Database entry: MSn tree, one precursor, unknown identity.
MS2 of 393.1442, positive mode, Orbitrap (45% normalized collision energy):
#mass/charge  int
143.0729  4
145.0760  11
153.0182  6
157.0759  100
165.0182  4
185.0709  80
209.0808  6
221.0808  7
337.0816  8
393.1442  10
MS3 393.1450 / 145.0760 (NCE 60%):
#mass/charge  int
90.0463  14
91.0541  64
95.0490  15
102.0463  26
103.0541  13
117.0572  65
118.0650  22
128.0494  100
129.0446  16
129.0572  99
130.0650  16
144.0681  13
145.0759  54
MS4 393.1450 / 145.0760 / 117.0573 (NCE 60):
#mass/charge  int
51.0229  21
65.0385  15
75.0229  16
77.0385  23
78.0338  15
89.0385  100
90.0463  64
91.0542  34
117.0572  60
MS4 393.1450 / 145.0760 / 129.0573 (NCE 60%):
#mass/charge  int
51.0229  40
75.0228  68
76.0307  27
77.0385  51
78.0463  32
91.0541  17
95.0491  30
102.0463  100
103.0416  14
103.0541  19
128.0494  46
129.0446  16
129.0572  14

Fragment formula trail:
C22H21N2O5+, minus C13H12O5 gives C9H9N2+, minus CH2N gives C8H7N+
C22H21N2O5+, minus C13H12O5 gives C9H9N2+, minus H2N gives C9H7N+
Q: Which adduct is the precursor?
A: [M+H]+
Q: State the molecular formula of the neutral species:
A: C22H20N2O5
Q: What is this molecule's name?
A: 2-[(5-hydroxy-2,2-dimethyl-4-oxo-3,4-dihydro-2H-chromen-7-yl)oxy]-N-(5-quinolinyl)acetamide
Q: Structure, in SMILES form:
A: CC1(C)CC(=O)c2c(O)cc(OCC(=O)Nc3cccc4ncccc34)cc2O1
